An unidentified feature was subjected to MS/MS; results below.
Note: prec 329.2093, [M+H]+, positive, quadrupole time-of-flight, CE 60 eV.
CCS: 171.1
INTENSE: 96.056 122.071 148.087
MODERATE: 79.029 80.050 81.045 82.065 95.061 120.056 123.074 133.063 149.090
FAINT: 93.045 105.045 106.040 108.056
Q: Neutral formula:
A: C17H24N6O
Q: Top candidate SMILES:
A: c1cnnc(N2CCN(CC3CCOC3c3ccnn3C)CC2)c1
